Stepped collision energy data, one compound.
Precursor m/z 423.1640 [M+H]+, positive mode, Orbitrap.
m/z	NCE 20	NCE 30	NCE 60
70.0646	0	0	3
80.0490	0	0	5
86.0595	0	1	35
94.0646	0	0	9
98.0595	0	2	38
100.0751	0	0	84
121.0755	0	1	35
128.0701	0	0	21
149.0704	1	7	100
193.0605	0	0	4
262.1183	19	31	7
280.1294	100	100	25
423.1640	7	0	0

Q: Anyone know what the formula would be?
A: C20H21F3N4O3
Q: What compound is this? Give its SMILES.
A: C1COCCN1C(=O)c1cc(C2CC2)n(CC(=O)Nc2cccc(C(F)(F)F)c2)n1
